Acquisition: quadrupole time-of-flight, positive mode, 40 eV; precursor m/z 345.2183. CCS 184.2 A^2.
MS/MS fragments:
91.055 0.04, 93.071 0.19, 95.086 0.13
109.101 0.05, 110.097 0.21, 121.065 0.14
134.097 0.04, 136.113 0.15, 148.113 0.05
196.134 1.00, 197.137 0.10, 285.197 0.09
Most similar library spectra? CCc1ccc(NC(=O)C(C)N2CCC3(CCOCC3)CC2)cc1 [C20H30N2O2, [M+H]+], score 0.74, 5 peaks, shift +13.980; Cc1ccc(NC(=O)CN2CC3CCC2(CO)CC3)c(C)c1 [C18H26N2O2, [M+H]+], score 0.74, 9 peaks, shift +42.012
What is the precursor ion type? [M+H]+
Formula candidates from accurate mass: C13H28N8OS (+1.0 ppm), C12H30ClFN6O2 (+2.2 ppm), C10H29FN8O2S (-2.3 ppm), C20H28N2O3 (+3.0 ppm), C15H28F4N2O2 (+6.8 ppm); 26 CHNOPSFCl formulas within 10 ppm
Chemical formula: C20H28N2O3
Report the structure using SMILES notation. c1cc(C)c(NC(=O)C(C)N2CC3(CCCC3)C2C(=O)OC)c(C)c1
